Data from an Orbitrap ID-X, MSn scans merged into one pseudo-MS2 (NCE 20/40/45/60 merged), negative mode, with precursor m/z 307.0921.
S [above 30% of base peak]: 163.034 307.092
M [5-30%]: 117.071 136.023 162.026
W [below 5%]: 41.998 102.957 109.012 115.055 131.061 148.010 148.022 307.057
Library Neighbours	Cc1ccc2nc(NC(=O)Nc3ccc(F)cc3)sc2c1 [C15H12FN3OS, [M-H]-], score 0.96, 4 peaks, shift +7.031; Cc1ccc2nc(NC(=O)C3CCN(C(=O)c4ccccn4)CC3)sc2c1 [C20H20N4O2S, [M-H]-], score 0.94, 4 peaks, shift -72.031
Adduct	[M-H]-
Candidate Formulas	C12H21ClF4S (+1.7 ppm), C9H17ClN6O4 (-2.0 ppm), C18H16N2OS (+3.4 ppm), C12H18F2N2O3S (-4.0 ppm), C8H20ClF2N4O2P (+4.3 ppm); 28 CHNOPSFCl formulas within 5 ppm
Formula	C18H16N2OS
Smiles	Cc1ccc2nc(NC(=O)C3CC3c3ccccc3)sc2c1
